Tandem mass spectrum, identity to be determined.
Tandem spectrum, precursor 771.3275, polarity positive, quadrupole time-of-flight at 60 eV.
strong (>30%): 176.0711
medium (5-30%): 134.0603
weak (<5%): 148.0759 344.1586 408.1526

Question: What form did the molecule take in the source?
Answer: [2M+H]+
Question: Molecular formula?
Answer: C18H22F3N3O3
Question: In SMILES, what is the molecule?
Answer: N1(C(=O)C(F)(F)F)CCC(CNC(=O)c2ccc(C)c(NC(C)=O)c2)CC1
Question: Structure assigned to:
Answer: 3-acetamido-4-methyl-N-{[1-(2,2,2-trifluoroacetyl)piperidin-4-yl]methyl}benzamide
